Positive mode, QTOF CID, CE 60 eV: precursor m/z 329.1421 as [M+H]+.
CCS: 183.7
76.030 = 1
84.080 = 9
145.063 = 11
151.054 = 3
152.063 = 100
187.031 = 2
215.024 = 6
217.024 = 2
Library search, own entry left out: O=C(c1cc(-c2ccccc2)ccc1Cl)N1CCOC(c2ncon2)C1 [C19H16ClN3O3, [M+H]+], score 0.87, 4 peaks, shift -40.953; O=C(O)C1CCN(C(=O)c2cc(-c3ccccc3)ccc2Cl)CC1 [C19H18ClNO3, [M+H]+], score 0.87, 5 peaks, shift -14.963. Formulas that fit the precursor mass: C19H21ClN2O (+1.8 ppm), C14H26F2O2S2 (+1.8 ppm), C9H22ClFN8S (-3.8 ppm); 51 CHNOPSFCl formulas within 10 ppm. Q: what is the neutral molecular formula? C19H21ClN2O. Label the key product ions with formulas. 152.063 C12H8+, 84.080 C5H10N+. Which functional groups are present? amide, secondary amine, benzene ring, piperidine, aryl chloride. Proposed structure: c1(C(=O)N(C)C2CCNCC2)cc(-c2ccccc2)ccc1Cl.
